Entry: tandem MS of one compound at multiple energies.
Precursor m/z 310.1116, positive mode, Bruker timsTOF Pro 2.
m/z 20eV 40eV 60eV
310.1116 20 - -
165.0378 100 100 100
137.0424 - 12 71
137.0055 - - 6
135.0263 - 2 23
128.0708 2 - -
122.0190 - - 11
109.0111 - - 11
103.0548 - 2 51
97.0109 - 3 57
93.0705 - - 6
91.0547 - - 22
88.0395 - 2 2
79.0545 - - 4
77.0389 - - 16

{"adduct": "[M+H]+", "fragments": "165.0378 C9H9OS+, 137.0424 C8H9S+, 135.0263 C8H7S+, 122.0190 C7H6S+, 109.0111 C6H5S+, 97.0109 C5H5S+, 77.0389 C6H5+", "formula": "C15H19NO4S", "smiles": "O=C(O)CC1CN(C(=O)c2csc3c2CCCC3)CCO1"}
